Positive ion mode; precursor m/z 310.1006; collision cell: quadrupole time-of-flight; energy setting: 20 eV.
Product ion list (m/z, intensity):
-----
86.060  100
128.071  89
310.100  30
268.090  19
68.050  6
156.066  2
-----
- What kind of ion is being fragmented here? [M+H]+
- Neutral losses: C2H2O (ketene) to 268.090
- Formula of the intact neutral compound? C14H13F2N3O3
- Give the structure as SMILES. CC(=O)N1CC(O)CC1c1nc(-c2ccc(F)c(F)c2)no1
